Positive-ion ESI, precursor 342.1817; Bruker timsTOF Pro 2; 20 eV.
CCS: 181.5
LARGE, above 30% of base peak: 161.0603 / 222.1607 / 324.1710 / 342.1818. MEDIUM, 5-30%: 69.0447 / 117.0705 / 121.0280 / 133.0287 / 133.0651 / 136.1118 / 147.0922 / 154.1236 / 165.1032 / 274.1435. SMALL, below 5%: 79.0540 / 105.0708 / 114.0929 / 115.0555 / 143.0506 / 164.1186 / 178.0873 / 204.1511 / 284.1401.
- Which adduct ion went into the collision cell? [M+H]+
- What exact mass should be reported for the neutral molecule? 341.1739
- What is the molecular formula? C19H23N3O3
- Peak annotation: 324.1710 C19H22N3O2+, 274.1435 C16H20NO3+, 165.1032 C9H13N2O+, 161.0603 C10H9O2+, 147.0922 C9H11N2+, 133.0651 C9H9O+, 133.0287 C8H5O2+, 117.0705 C9H9+
- Proposed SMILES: O=C(NC1CC(Cn2cccn2)CC1O)c1ccccc1OC1CC1
